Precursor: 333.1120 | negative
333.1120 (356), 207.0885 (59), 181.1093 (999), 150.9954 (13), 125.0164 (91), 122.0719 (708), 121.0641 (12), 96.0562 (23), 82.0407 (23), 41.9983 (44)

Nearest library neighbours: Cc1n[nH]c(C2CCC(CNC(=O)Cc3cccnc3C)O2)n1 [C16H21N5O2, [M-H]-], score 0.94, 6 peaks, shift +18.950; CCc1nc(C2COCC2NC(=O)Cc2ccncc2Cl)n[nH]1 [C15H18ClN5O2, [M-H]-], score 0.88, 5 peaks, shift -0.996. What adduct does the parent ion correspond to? [M-H]-. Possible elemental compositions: C16H19ClN4O2 (-1.1 ppm), C11H19ClF4N4O (+2.8 ppm), C17H14N6O2 (+4.3 ppm); 40 CHNOPSFCl formulas within 5 ppm. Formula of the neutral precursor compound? C16H19ClN4O2. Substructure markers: 41.9983 = cyanate. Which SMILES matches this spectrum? Cc1nc(C2CCC(CNC(=O)Cc3ccccc3Cl)O2)n[nH]1. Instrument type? Orbitrap ID-X. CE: NCE 20/30/60 merged.
